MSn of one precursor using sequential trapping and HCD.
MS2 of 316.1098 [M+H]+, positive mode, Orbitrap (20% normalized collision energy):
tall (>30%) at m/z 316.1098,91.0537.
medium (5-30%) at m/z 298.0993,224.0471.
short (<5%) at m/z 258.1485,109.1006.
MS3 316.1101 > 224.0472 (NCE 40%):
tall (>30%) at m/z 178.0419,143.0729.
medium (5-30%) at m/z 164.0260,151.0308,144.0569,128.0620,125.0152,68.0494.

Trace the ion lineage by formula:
C18H19ClNO2+ -(C7H8)-> C11H11ClNO2+
Question: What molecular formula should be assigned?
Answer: C18H18ClNO2
Question: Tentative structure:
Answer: O=C(O)C1CN(Cc2ccccc2)CC1c1ccc(Cl)cc1
